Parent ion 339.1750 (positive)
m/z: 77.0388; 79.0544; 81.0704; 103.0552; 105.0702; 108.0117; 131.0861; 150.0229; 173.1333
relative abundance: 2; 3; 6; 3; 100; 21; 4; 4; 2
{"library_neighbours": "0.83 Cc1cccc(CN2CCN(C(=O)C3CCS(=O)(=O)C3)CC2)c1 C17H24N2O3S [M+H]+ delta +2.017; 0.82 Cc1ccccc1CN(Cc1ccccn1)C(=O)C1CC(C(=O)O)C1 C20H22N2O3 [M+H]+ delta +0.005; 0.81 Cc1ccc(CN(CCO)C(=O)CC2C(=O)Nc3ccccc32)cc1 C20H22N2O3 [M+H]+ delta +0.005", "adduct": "[M+H]+", "formula": "C17H26N2O3S", "smiles": "Cc1cccc(C2(CNC(=O)CCNS(C)(=O)=O)CCCC2)c1", "instrument": "Bruker timsTOF Pro 2", "collision_energy": "40 eV", "ccs": "178.3"}
